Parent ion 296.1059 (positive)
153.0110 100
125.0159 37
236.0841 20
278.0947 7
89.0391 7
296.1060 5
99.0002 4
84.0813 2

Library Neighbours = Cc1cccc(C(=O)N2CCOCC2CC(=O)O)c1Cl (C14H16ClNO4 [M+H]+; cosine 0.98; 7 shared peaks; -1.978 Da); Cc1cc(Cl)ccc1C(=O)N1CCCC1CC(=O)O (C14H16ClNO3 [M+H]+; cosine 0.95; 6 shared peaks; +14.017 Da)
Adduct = [M+H]+
Formula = C15H18ClNO3
Precursor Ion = C15H19ClNO3+
Rdbe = 7
Smiles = Cc1cccc(C(=O)N2CCCCC2CC(=O)O)c1Cl
Instrument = Bruker timsTOF Pro 2
Collision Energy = stepped 20/40/60 eV
Ccs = 160.9
